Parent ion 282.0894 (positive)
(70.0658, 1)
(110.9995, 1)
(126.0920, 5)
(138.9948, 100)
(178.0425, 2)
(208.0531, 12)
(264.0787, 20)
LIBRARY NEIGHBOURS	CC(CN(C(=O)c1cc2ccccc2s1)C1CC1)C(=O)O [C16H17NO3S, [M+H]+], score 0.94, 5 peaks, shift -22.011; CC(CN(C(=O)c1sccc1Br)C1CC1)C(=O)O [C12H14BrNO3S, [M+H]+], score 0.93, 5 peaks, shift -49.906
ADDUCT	[M+H]+
FORMULA	C14H16ClNO3
PRECURSOR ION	C14H17ClNO3+
FRAGMENTS	264.0787 C14H15ClNO2+, 208.0531 C11H11ClNO+, 138.9948 C7H4ClO+, 126.0920 C7H12NO+
GROUPS	carboxylic acid, amide, benzene ring, aryl chloride
SMILES	CC(CN(C(=O)c1ccccc1Cl)C1CC1)C(=O)O
INSTRUMENT	Bruker timsTOF Pro 2
COLLISION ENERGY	20 eV
CCS	155.7
